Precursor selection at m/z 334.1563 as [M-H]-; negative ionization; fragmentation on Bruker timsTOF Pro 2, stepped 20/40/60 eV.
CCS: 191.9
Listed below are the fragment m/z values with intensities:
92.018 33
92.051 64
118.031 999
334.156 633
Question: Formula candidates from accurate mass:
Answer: C20H21N3O2 (+0.6 ppm), C13H26N3O5P (+7.7 ppm), C8H18F5N9 (+9.1 ppm); 37 CHNOPSFCl formulas within 10 ppm
Question: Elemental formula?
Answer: C20H21N3O2
Question: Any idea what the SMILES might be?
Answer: O=C(Nc1ccccc1)C1CCN(Cc2nc3ccccc3o2)CC1
